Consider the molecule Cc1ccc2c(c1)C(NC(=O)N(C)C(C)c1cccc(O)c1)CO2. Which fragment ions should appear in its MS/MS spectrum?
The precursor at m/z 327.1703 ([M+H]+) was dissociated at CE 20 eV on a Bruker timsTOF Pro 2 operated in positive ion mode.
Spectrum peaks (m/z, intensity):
strong (>30%): 195.114 [C10H15N2O2+] 121.066 [C8H9O+] 75.056 [C2H7N2O+]
medium (5-30%): 133.065 [C9H9O+]
weak (<5%): 105.071 [C8H9+]
